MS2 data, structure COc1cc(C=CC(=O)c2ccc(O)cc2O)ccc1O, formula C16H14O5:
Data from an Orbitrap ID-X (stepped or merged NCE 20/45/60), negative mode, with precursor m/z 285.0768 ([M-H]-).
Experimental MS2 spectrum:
strong (>30%): 134.0366 285.0758
medium (5-30%): 91.0183 92.0262 135.0080 148.0158 149.0600 153.0185 270.0524
weak (<5%): 108.0210 120.0210 135.0444 269.0446
